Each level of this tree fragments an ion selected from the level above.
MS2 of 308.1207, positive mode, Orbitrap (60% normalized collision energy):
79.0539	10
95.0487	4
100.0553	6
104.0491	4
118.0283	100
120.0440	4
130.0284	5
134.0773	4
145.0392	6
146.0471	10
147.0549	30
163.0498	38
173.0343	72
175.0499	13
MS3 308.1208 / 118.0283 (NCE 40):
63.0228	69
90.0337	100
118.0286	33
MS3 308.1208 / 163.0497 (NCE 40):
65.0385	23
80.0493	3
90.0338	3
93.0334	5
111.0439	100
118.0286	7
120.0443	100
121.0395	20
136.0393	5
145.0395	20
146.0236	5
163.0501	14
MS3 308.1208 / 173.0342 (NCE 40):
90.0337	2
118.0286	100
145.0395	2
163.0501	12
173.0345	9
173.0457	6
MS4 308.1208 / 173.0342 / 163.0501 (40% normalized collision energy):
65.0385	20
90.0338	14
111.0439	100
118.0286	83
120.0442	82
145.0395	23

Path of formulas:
C15H16F2N3O2+, minus C6H11F2N gives C9H5N2O2+
1. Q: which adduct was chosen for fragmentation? [M+H]+
2. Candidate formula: C15H15F2N3O2
3. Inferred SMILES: O=C(c1ccc2c(=O)[nH]cnc2c1)N1CCC(C(F)F)CC1
